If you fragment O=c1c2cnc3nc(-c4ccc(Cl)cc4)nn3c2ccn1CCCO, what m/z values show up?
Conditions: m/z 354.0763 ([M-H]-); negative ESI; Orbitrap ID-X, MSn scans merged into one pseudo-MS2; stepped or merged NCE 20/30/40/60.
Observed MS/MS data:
41.9982	100
50.0033	3
92.0251	5
143.0358	4
175.0060	3
203.0120	6
229.0273	21
243.0430	4
255.0430	7
296.0316	4
298.0487	73
354.0750	9
